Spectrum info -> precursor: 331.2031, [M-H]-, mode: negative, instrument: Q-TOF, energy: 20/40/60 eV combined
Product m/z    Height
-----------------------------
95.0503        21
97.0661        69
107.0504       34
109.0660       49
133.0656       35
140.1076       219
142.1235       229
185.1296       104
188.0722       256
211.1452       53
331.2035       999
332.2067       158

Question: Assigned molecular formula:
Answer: C19H28N2O3
Question: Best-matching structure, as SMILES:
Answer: Cc1cccc2c1OCC(NC(=O)N(C)CC1CCCCC1O)C2
Question: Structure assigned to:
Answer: 3-[(2-hydroxycyclohexyl)methyl]-3-methyl-1-(8-methyl-3,4-dihydro-2H-1-benzopyran-3-yl)urea
